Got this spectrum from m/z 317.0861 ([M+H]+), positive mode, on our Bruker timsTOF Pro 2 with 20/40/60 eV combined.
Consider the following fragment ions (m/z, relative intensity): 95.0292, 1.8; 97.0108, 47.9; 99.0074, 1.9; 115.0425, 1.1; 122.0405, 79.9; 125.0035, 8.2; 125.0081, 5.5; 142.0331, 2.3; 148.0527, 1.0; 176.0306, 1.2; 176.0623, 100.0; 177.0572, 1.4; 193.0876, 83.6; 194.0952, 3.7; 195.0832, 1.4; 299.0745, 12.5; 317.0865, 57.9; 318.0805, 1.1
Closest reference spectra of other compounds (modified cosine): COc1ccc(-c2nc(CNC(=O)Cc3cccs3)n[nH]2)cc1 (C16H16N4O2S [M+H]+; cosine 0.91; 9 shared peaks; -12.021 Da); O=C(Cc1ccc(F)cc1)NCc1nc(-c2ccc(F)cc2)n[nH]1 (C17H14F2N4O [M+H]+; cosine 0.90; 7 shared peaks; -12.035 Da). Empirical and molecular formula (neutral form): C15H13FN4OS. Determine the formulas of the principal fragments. 193.0876 C9H10FN4+, 176.0623 C9H7FN3+, 97.0108 C5H5S+. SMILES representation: O=C(Cc1cccs1)NCc1nc(-c2ccc(F)cc2)n[nH]1.
